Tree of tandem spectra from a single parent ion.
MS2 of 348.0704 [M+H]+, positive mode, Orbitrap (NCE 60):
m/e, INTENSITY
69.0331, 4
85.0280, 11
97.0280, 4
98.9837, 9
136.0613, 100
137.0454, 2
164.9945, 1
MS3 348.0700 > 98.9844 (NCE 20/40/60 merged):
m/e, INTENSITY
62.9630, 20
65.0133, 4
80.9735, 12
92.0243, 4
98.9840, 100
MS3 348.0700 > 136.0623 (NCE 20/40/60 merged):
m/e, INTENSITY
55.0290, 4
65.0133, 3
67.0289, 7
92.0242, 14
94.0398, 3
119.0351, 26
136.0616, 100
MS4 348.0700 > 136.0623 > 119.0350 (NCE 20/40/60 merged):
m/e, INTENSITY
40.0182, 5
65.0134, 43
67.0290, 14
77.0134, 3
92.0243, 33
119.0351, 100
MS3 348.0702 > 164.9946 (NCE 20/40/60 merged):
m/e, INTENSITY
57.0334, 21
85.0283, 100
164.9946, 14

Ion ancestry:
C10H15N5O7P+ -(C10H11N5O3)-> H4O4P+
C10H15N5O7P+ -(C5H9O7P)-> C5H6N5+ -(H3N)-> C5H3N4+
C10H15N5O7P+ -(C6H9N5O2)-> C4H6O5P+
{"formula": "C10H14N5O7P", "class": "Nucleosides, nucleotides, and analogues / Ribonucleoside 3'-phosphates", "np_class": "Carbohydrates > Nucleosides > Purine nucleos(t)ides", "smiles": "Nc1ncnc2c1ncn2C1OC(CO)C(OP(=O)(O)O)C1O", "name": "3'-Adenylic acid"}
